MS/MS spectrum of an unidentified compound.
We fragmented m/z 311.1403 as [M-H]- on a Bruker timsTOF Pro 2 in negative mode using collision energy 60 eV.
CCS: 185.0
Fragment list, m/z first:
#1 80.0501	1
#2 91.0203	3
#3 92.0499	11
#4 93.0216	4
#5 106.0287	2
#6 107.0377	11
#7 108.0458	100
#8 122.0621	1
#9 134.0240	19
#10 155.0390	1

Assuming [M-H]-, what neutral mass results? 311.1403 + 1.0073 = 312.1476 Da.
38 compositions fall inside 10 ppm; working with C18H20N2O3 (+0.6 ppm; RDBE 10).
Fragments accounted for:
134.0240 C7H4NO2-, loss of C11H15NO
108.0458 C6H6NO-, loss of C12H13NO2
107.0377 C6H5NO-, loss of C12H14NO2
93.0216 C5H3NO-, loss of C13H16NO2
92.0499 C6H6N-, loss of C12H13NO3
91.0203 C6H3O-, loss of C12H16N2O2
Possible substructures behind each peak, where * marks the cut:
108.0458 *n1ccc(C)cc1=O
107.0377 *n1ccc(C)cc1=O
93.0216 *c1ccn(*)c(=O)c1
92.0499 *Nc1cccc(*)c1
Record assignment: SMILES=C=CCCOc1cccc(NC(=O)Cn2ccc(C)cc2=O)c1; formula=C18H20N2O3
